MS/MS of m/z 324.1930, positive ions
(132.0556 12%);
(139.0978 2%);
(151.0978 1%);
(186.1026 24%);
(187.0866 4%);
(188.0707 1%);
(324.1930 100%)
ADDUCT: [M+H]+
FORMULA: C17H21N7
FRAGMENTS: 186.1026 C11H12N3+; 132.0556 C7H6N3+
NAME: 2-(4-{[6-(dimethylamino)pyrimidin-4-yl]amino}piperidin-1-yl)pyridine-4-carbonitrile
SMILES: CN(C)c1cc(NC2CCN(c3cc(C#N)ccn3)CC2)ncn1
INSTRUMENT: Orbitrap ID-X
COLLISION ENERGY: NCE 20%
